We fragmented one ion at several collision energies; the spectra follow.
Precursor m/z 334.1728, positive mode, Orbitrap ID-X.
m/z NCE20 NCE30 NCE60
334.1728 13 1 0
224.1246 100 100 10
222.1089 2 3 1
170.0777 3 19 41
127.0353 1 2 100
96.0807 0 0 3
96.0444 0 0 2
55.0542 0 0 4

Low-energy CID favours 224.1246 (C13H16F2N+), whereas high-energy CID favours 127.0353 (C7H5F2+).
Note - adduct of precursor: [M+H]+
Label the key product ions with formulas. 224.1246 C13H16F2N+; 170.0777 C9H10F2N+; 127.0353 C7H5F2+
Elemental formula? C18H21F2N3O
Report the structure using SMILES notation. c1(C)cnc(OCC2CCCN(Cc3cc(F)cc(F)c3)C2)nc1
